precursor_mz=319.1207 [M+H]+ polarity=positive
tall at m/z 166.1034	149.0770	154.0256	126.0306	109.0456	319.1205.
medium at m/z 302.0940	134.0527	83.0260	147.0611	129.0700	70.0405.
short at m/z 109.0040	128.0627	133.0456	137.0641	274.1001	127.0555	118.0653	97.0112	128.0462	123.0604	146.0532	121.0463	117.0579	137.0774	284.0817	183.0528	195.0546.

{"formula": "C15H15FN4O3", "diagnostic_ions": "109.0456 = fluorobenzyl", "groups": "amide; benzene ring; pyrimidine; aryl fluoride", "smiles": "CC1c2cc(F)ccc2CCN1C(=O)c1[nH]c(=O)[nH]c(=O)c1N", "instrument": "Bruker timsTOF Pro 2", "collision_energy": "20/40/60 eV combined", "ccs": "170.9"}
